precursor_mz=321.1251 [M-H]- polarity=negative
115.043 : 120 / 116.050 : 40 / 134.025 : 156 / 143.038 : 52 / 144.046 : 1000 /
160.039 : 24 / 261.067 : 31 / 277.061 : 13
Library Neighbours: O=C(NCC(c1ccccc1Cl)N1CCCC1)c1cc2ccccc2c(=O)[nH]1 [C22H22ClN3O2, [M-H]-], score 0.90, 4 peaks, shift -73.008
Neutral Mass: 322.1317
Formula: C19H18N2O3
Fragments: 144.046 C9H6NO-; 143.038 C9H5NO-; 134.025 C7H4NO2-; 116.050 C8H6N-; 115.043 C8H5N-
Smiles: c1ccc(NC(=O)c2cc3ccccc3c(=O)[nH]2)c(OCCC)c1
Instrument: Bruker timsTOF Pro 2
Collision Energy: 40 eV
Ccs: 176.8
